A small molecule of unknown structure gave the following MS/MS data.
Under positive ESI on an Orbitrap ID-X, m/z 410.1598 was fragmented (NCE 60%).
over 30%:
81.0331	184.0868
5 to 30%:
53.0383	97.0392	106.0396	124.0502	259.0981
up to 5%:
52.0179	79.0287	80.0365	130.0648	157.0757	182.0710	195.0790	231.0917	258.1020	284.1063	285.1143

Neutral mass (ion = [M+H]+): 410.1598 - 1.0073 = 409.1525 Da.
There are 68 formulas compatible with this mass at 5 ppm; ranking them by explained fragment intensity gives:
C24H19N5O2 -3.3 ppm, 100%
C19H19F4N5O -0.1 ppm, 99%
C18H24ClN5O4 +2.1 ppm, 99%
Best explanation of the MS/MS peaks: C24H19N5O2 (-3.3 ppm, RDBE 18).
My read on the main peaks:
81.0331 C5H5O+, loss of C19H15N5O
53.0383 C4H5+, loss of C20H15N5O2
Annotated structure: N-[(FURAN-2-YL)METHYL]-3-({2-PHENYLIMIDAZO[1,2-A]PYRAZIN-3-YL}AMINO)BENZAMIDE (C24H19N5O2), O=C(NCc1ccco1)c1cccc(Nc2c(-c3ccccc3)nc3cnccn23)c1
